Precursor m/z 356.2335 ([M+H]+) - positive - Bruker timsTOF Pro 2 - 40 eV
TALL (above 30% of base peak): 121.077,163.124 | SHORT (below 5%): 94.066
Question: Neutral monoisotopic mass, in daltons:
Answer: 355.2260
Question: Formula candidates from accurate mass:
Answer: C13H31ClFN7O (-0.1 ppm), C21H29N3O2 (+0.7 ppm), C19H34NO3P (-4.0 ppm), C10H29N9O5 (-8.3 ppm), C18H33N3O2S (-8.8 ppm); 29 CHNOPSFCl formulas within 10 ppm
Question: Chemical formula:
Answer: C21H29N3O2
Question: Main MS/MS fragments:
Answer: 163.124 C10H15N2+; 121.077 C7H9N2+; 94.066 C6H8N+
Question: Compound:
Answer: N-[2-(propan-2-yl)-4,5,6,7-tetrahydro-2H-indazol-7-yl]-2-[3-(propan-2-yloxy)phenyl]acetamide
Question: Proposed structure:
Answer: CC(C)Oc1cccc(CC(=O)NC2CCCc3cn(C(C)C)nc32)c1
